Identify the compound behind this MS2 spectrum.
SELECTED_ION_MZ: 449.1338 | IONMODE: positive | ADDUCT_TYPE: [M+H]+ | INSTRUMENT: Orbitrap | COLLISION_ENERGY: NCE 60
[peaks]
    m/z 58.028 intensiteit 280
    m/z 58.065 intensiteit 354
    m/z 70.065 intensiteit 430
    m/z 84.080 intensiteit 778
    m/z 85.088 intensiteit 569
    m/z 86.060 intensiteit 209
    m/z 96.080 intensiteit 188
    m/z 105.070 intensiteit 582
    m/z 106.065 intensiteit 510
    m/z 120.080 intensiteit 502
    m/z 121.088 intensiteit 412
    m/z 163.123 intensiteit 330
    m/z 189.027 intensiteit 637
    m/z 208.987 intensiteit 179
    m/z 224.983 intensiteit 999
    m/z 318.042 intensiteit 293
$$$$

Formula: C19H23F3N2O5S
Smiles: CC1OC2(CC3CCC(C2)N3S(=O)(=O)c2ccc(OC(F)(F)F)cc2)CN(C)C1=O
